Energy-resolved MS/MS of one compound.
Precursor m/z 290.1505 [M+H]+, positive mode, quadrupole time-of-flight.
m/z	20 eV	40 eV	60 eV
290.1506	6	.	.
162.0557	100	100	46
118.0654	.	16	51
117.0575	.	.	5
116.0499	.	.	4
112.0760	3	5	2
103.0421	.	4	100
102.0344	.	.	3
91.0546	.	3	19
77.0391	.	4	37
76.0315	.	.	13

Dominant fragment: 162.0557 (C9H8NO2+) at low energy, 103.0421 (C7H5N+) at high energy.
Q: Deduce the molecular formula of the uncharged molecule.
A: C15H19N3O3
Q: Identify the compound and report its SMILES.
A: CN1CC(NCc2ccc3c(c2)oc(=O)n3C)CCC1=O
